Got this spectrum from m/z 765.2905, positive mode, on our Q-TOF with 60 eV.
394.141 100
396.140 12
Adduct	[2M+Na]+
Formula	C16H25N3O5S
